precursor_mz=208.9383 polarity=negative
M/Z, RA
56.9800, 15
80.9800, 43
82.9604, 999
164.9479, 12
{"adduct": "[M-H]-", "formula": "C5H3FO4S2", "smiles": "O=C(O)c1cc(S(=O)(=O)F)cs1", "instrument": "Orbitrap ID-X", "collision_energy": "NCE 60%"}
